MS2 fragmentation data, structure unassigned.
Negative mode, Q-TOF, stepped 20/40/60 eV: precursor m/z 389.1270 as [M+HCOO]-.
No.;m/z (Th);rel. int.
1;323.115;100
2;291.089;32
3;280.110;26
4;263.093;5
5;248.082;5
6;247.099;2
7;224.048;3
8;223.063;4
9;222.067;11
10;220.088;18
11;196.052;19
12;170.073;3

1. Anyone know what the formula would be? C17H17FN4O3
2. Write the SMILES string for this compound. COC1CC(C(N)=O)N(C(=O)c2ccc(-c3cncnc3)cc2F)C1
